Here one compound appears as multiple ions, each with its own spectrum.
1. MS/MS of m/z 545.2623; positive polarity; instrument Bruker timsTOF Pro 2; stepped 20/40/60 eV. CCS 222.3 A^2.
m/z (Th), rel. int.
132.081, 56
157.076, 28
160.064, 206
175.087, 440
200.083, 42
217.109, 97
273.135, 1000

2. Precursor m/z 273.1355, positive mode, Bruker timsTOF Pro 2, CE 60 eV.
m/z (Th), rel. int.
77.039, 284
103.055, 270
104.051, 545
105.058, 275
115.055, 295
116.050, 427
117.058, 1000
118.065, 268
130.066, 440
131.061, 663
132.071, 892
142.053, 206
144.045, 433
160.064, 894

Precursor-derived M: 272.1275 from 545.2623 as [2M+H]+, 272.1282 from 273.1355 as [M+H]+.
Molecular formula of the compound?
C14H16N4O2
Which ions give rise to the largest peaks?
from the [2M+H]+ precursor, 273.135 C14H17N4O2+; 217.109 C11H13N4O+; 200.083 C11H10N3O+; 175.087 C10H11N2O+; 132.081 C9H10N+
What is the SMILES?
c1cc(NCc2noc(CC)n2)c2c(c1)C(=O)NCC2
Name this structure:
5-{[(5-ethyl-1,2,4-oxadiazol-3-yl)methyl]amino}-1,2,3,4-tetrahydroisoquinolin-1-one
